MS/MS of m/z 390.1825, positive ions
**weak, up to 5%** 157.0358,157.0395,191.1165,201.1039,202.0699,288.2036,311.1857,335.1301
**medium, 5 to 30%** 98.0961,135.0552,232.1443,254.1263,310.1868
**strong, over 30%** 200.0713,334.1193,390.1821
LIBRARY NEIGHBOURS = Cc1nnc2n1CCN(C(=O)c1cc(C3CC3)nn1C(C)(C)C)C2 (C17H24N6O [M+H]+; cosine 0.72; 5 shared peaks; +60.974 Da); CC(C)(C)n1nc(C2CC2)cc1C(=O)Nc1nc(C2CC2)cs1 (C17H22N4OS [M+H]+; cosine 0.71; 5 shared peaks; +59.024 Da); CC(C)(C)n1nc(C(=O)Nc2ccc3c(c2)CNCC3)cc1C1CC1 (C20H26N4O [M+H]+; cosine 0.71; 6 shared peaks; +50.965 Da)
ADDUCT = [M+Na]+
FORMULA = C18H29N3O3S
NEUTRAL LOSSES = C4H8 (butene) to 334.1193
SMILES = CS(=O)(=O)C1CCCC1N(C)C(=O)c1cc(C2CC2)n(C(C)(C)C)n1
INSTRUMENT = Bruker timsTOF Pro 2
COLLISION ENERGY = 40 eV
CCS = 191.6
